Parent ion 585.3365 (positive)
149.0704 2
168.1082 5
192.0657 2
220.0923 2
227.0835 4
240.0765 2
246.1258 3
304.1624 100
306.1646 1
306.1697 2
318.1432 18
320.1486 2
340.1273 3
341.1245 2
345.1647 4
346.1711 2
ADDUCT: [2M+Na]+
FORMULA: C14H23N3O3
PRECURSOR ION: C28H46N6NaO6+
FRAGMENTS: 304.1624 C14H23N3NaO3+
RDBE: 5
GROUPS: amide, morpholine
SMILES: CCCc1noc(CCC(=O)N2CCOC(CC)C2)n1
INSTRUMENT: Bruker timsTOF Pro 2
COLLISION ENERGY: 20/40/60 eV combined
